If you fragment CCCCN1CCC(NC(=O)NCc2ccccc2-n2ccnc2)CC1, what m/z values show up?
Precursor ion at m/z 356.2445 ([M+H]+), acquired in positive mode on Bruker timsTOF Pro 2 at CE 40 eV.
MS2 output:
productMz: [84.0810,98.0973,130.0659,138.1279,140.1443,157.0768,157.1708,174.1037,183.1502,200.0829]
h: [0.03,0.23,0.04,0.04,0.80,0.18,0.06,0.06,0.24,1.00]
CCS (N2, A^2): 183.3
